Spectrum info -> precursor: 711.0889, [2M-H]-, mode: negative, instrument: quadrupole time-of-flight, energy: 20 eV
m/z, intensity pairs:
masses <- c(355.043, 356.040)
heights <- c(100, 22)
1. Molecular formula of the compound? C14H13FN2O6S
2. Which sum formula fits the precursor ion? C28H25F2N4O12S2-
